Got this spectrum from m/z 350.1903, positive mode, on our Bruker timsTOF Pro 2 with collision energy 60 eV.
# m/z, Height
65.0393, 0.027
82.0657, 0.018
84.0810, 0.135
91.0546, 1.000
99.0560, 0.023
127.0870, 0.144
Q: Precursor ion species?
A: [M+H]+
Q: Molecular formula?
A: C18H27N3O2S
Q: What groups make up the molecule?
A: amide; urea; thioether; benzene ring; piperidine
Q: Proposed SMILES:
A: CC(C)C(SCc1ccccc1)C(=O)NC1CCN(C(N)=O)CC1
Q: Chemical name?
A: 4-[2-(benzylsulfanyl)-3-methylbutanamido]piperidine-1-carboxamide
